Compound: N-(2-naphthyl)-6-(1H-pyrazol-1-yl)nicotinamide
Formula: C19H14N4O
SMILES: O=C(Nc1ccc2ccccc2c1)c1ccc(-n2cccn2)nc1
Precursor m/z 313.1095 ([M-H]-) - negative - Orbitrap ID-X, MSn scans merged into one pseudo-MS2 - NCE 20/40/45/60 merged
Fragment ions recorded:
mz: [50.0035, 66.0349, 67.0296, 93.0458, 94.0297, 117.0458, 144.0565, 313.1094]
relInt: [158, 99, 798, 741, 132, 410, 913, 1000]
label: ["C3N-", null, "C3H3N2-", "C5H5N2-", null, null, "C8H6N3-", "C19H13N4O-"]
